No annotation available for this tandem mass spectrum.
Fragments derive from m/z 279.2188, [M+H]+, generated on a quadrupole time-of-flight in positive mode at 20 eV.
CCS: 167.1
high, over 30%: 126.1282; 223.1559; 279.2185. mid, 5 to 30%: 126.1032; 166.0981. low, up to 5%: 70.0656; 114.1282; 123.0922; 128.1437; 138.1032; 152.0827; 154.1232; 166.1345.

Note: [M+H]+ assumed; M = 279.2188 - 1.0073 = 278.2115 Da.
10 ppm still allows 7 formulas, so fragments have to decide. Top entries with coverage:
C12H27FN4O2 -1.0 ppm, 44%
C13H31N2O2P -2.8 ppm, 44%
C15H26N4O +3.1 ppm, 100%
C8H23FN10 +8.6 ppm, 54%
The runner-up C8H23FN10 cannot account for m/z 152.0827, which C15H26N4O explains as C7H10N3O+.
best_formula=C15H26N4O ppm_error=+3.1 rdbe=5
Diagnostic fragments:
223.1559 C11H19N4O+, loss of butene (C4H8)
166.0981 C8H12N3O+, loss of C7H15N
152.0827 C7H10N3O+, loss of C8H17N
126.1282 C8H16N+, loss of C7H11N3O
126.1032 C6H12N3+, loss of C9H15NO
Likely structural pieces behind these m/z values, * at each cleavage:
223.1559 *N(CC(=O)Nc1c(C)nn(C)c1C)C1CC1
166.0981 *CC(=O)Nc1c(C)nn(C)c1C
152.0827 *C(=O)Nc1c(C)nn(C)c1C
126.1282 *CN(CC(C)C)C1CC1
We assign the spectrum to 2-[cyclopropyl(2-methylpropyl)amino]-N-(1,3,5-trimethyl-1H-pyrazol-4-yl)acetamide, formula C15H26N4O, SMILES Cc1nn(C)c(C)c1NC(=O)CN(CC(C)C)C1CC1.
